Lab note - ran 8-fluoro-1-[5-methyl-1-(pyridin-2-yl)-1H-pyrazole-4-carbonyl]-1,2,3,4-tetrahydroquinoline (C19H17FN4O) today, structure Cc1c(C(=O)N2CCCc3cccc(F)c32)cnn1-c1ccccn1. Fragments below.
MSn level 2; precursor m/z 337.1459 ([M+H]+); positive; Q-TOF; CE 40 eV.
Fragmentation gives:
+++ (30-100%): 186.0671
++ (5-30%): 78.0340, 145.0404, 150.0357, 150.0723
+ (0-5%): 119.0607, 136.0561, 178.0668
CCS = 176.2
